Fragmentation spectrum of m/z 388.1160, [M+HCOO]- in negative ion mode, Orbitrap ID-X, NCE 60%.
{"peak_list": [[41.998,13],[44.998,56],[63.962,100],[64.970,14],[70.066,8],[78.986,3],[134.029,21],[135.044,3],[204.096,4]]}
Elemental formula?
C12H20F3N3O3S
Which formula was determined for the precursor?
C13H21F3N3O5S-
Peak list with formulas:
134.029 C4H8NO2S-; 70.066 C4H8N-; 64.970 HO2S-; 63.962 O2S-; 41.998 CNO-
IHD?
3
Structure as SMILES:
O=C(NCC1CCN(CC(F)(F)F)C1)N1CCS(=O)(=O)CC1
